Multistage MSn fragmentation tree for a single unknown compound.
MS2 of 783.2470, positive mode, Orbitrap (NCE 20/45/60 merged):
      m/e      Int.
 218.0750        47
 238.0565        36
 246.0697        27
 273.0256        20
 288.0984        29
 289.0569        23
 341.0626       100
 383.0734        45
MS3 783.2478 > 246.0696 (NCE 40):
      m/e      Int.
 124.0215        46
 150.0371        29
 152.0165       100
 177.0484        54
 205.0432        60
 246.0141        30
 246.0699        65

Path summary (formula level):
C39H40ClN8O6S+ -(C27H28ClN5O5)-> C12H12N3OS+
What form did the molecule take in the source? [M+H]+. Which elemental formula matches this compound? C39H39ClN8O6S. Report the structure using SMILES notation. Cc1sc2c(c1C)C(c1ccc(Cl)cc1)=NC(CC(=O)NCCCCCC(=O)NCc1cccc3c1C(=O)N(C1CCC(=O)NC1=O)C3=O)c1nnc(C)n1-2. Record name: PROTAC BET Degrader-10.
